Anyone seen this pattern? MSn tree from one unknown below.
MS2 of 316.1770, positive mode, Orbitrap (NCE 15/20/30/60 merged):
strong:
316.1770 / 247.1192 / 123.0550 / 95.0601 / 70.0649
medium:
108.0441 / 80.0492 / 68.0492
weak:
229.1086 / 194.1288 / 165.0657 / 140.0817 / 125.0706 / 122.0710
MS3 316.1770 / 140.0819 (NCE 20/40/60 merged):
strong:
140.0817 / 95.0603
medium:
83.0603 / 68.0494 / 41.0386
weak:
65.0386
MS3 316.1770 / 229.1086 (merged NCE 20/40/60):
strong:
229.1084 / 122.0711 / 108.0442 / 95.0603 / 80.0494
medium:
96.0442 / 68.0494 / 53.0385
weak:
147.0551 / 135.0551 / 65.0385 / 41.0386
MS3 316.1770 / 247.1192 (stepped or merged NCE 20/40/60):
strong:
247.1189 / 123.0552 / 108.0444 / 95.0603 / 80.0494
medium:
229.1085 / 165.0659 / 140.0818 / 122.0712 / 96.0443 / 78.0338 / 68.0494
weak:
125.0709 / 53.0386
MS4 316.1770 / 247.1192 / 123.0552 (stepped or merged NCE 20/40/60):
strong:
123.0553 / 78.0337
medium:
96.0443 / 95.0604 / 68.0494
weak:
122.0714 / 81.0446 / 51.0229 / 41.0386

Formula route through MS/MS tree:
C16H22N5O2+, minus C10H12N2O gives C6H10N3O+
C16H22N5O2+, minus C4H9NO gives C12H13N4O+
C16H22N5O2+, minus C4H7N gives C12H15N4O2+, minus C6H8N2O gives C6H7N2O+
ADDUCT: [M+H]+
FORMULA: C16H21N5O2
NAME: 2-(4-methyl-1H-pyrazol-1-yl)-N-({3-[(3S)-pyrrolidin-3-yloxy]pyridin-4-yl}methyl)acetamide
SMILES: c1(OC2CCNC2)cnccc1CNC(=O)Cn1cc(C)cn1
